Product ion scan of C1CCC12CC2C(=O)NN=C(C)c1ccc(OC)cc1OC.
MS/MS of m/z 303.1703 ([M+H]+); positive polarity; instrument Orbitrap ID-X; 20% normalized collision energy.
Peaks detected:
mz,intensity,formula
81.070,4,C6H9+
109.065,3,C7H9O+
165.102,12,C9H13N2O+
178.086,100,C10H12NO2+
180.102,7,C10H14NO2+
195.113,27,C10H15N2O2+
221.092,5,C11H13N2O3+
303.170,91,C17H23N2O3+
